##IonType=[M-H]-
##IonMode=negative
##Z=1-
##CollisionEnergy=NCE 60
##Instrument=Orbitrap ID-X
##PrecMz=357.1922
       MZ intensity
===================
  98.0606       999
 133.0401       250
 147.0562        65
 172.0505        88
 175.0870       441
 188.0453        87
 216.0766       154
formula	C19H26N4O3
smiles	CC(CNC(=O)c1ccc2c(c1)NC(=O)CCN2C)N1CCCCC1=O
